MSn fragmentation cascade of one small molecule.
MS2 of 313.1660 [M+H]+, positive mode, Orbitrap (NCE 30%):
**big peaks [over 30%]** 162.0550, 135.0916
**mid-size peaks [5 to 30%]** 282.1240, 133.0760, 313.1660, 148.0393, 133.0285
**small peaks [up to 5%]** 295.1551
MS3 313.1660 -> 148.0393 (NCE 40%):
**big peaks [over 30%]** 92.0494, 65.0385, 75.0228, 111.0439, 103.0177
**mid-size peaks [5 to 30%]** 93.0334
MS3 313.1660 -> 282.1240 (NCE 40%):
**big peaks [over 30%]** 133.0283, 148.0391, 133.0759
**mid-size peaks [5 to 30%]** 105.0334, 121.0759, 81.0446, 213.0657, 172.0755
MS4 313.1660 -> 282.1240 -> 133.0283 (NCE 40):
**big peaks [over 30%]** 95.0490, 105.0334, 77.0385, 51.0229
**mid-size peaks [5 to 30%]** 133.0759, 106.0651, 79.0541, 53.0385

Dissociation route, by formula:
C17H21N4O2+ -(C9H15N3)-> C8H6NO2+
C17H21N4O2+ -(CH5N)-> C16H16N3O2+ -(C8H11N3)-> C8H5O2+
{"formula": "C17H20N4O2", "smiles": "N(C)C(=O)c1cccc(C(=O)N2CCCCC2c2ccn[nH]2)c1"}
